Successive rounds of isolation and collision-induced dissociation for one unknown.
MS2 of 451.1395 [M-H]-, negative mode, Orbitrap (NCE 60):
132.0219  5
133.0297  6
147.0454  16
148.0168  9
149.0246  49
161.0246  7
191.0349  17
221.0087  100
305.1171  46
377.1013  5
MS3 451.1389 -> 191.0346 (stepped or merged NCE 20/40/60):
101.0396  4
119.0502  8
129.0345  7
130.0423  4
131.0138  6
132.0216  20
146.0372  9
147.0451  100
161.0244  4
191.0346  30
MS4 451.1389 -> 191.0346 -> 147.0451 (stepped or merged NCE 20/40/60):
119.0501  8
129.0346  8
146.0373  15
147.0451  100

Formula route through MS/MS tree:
C25H23O8- -(C15H16O4)-> C10H7O4- -(CO2)-> C9H7O2-
Formula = C25H24O8
Smiles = COC(=O)C1(Cc2ccc3c(c2)C=CC(C)(C)O3)OC(=O)C(OC)=C1c1ccc(O)c(O)c1
